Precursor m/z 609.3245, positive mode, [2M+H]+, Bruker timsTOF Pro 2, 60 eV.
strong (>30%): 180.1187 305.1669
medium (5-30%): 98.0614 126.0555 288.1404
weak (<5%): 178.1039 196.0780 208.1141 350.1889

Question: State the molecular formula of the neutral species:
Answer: C17H21FN2O2
Question: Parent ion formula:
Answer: C34H43F2N4O4+
Question: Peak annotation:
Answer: 180.1187 C11H15FN+; 126.0555 C6H8NO2+; 98.0614 C5H8NO+
Question: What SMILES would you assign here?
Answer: O=C1CC(C(=O)N2CCC(Cc3ccc(F)cc3)C2)CCN1
Question: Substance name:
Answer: 4-{3-[(4-fluorophenyl)methyl]pyrrolidine-1-carbonyl}piperidin-2-one
